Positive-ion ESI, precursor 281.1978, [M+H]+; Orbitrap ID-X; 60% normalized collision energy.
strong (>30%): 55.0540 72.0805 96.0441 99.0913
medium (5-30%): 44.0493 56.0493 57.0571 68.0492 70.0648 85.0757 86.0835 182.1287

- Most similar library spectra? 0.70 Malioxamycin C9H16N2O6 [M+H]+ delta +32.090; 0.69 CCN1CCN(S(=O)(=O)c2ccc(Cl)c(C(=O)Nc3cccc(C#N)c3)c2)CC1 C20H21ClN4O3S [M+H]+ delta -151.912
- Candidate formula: C14H24N4O2
- Parent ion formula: C14H25N4O2+
- Interpreted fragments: 99.0913 C5H11N2+; 96.0441 C5H6NO+; 85.0757 C4H9N2+; 72.0805 C4H10N+; 55.0540 C4H7+
- Connectivity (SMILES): Cc1cc(CN2CCN(C(=O)C(N)C(C)C)CC2)on1
